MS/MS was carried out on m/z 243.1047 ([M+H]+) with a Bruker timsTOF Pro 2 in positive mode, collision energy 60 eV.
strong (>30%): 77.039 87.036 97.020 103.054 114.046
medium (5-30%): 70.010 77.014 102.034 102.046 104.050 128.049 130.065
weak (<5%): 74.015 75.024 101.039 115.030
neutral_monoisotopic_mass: 242.0968. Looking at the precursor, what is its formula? C13H12FN4+. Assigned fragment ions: 130.065 C9H8N+, 114.046 C4H5FN3+, 104.050 C7H6N+, 103.054 C8H7+, 102.034 C7H4N+, 97.020 C4H2FN2+, 77.039 C6H5+, 77.014 C4HN2+. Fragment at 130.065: C9H8N+. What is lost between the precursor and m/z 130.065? C4H4FN3. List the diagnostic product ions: 77.039 = phenyl. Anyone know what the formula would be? C13H11FN4. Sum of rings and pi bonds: 10. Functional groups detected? aniline nitrogen; nitrile; benzene ring; pyrimidine; aryl fluoride. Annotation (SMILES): CC(Nc1ncc(F)cn1)c1ccc(C#N)cc1. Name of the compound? 4-{1-[(5-fluoropyrimidin-2-yl)amino]ethyl}benzonitrile.
